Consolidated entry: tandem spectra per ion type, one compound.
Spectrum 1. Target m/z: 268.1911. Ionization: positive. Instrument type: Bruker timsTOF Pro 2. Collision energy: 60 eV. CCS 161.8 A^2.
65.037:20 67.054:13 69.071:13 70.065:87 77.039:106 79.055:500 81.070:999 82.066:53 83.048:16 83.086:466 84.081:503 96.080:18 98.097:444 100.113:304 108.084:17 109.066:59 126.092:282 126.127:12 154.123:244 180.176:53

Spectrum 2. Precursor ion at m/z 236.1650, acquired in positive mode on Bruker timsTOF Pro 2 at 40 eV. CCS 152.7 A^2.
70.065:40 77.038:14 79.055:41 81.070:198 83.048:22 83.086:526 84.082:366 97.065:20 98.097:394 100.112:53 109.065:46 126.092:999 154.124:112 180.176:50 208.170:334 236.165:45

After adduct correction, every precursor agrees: 267.1838 from 268.1911 as [M+H]+; 267.1839 from 236.1650 as [M+H-CH3OH]+.
Give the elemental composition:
C15H25NO3
Note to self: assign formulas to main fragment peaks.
from the [M+H]+ precursor, 98.097 C6H12N+; 84.081 C5H10N+; 83.086 C6H11+; 81.070 C6H9+; 79.055 C6H7+
Give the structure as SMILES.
COC(=O)C1CCCC(C(=O)N2CCCC(C)C2)C1
